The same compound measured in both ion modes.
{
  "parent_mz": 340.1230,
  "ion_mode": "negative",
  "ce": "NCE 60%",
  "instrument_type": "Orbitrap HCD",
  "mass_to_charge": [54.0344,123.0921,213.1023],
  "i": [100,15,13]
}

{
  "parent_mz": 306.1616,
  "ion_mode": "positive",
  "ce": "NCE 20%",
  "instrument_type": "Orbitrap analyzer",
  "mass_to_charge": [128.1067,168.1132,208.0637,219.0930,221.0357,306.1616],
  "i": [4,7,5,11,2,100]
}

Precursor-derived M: 305.1536 from 340.1230 as [M+Cl]-; 305.1543 from 306.1616 as [M+H]+.
{"formula": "C16H20FN3O2", "fragments": "from the [M+Cl]- precursor, 123.0921 C7H11N2-", "smiles": "n1c(C(C)C)cc(C(=O)NC(CO)c2ccc(F)cc2)n1C"}
